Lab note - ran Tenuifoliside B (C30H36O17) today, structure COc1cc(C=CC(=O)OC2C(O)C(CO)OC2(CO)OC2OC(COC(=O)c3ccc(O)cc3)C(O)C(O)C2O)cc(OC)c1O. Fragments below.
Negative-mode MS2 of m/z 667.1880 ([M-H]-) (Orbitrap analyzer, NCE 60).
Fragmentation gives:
[59.013, 2];[71.013, 3];[93.034, 18];[101.024, 2];[119.013, 2];[137.024, 50];[164.047, 2];[175.003, 20];[176.010, 2];[179.034, 12];[190.026, 100];[205.050, 32];[239.055, 5]
